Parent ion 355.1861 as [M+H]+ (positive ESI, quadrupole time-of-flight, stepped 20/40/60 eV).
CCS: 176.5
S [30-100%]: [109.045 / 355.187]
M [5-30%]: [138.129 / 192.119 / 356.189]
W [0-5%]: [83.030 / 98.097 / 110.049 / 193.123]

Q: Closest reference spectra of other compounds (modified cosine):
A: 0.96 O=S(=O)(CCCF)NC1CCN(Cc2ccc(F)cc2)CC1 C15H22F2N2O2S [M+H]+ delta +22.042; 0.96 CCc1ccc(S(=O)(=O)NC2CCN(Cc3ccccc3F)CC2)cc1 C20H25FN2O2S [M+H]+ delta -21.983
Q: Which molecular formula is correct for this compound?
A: C18H27FN2O2S
Q: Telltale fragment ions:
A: 109.045 = fluorobenzyl
Q: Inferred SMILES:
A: CC1CCC(C)N1C1CCCN(S(=O)(=O)Cc2ccc(F)cc2)C1
